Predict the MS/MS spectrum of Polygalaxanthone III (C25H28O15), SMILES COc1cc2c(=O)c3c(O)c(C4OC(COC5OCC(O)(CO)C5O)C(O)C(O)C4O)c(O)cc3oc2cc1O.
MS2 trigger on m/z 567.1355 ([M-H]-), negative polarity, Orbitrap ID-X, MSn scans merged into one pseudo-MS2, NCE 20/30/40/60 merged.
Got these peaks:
{567.134 : 26 C25H27O15-; 399.071 : 2 C20H15O9-; 345.060 : 26 C17H13O8-; 315.050 : 66 C16H11O7-; 300.026 : 3 C15H8O7-; 272.032 : 100 C14H8O6-; 271.024 : 51 C14H7O6-; 259.024 : 3 C13H7O6-; 258.016 : 2 C13H6O6-; 255.029 : 3 C14H7O5-; 244.037 : 2 C13H8O5-; 243.029 : 14 C13H7O5-; 227.034 : 4 C13H7O4-; 215.035 : 14 C12H7O4-; 199.040 : 5 C12H7O3-; 187.040 : 4; 171.045 : 7; 143.050 : 2; 108.022 : 4 C6H4O2-; 107.014 : 3 C6H3O2-}
